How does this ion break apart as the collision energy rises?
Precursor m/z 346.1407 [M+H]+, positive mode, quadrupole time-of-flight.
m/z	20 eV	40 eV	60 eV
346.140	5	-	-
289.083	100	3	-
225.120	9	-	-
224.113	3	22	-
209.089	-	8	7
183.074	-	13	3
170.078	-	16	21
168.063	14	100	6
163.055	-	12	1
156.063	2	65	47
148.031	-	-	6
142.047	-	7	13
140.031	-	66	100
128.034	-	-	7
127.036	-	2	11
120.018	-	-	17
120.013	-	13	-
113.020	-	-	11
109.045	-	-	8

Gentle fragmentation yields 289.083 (C12H15F2N2O2S+) as the main ion, while stronger fragmentation makes 140.031 (C7H4F2N+) the main ion.
Predicted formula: C15H21F2N3O2S
Deduced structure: CC1CCN(c2ccc(F)cc2F)CCN1S(=O)(=O)N1CCC1
